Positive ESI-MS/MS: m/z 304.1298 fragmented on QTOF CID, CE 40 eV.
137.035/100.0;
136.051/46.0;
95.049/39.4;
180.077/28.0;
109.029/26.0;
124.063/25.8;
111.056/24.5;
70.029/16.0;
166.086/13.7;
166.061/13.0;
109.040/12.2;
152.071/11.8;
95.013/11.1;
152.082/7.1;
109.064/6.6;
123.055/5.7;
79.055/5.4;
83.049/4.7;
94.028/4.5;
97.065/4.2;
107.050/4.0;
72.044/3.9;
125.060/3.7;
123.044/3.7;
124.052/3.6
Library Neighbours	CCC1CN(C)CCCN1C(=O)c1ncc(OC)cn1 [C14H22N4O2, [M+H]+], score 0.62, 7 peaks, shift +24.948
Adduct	[M+H]+
Candidate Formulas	C15H17N3O4 (+2.0 ppm), C18H16F3N (-3.2 ppm), C15H18ClN5 (-8.4 ppm), C9H22ClN3O6 (+9.3 ppm); 37 CHNOPSFCl formulas within 10 ppm
Formula	C15H17N3O4
Groups	amide; morpholine; furan
Name	2-methyl-6-[3-(5-methylfuran-2-yl)morpholine-4-carbonyl]-2,3-dihydropyridazin-3-one
Smiles	Cc1ccc(C2COCCN2C(=O)c2ccc(=O)n(C)n2)o1
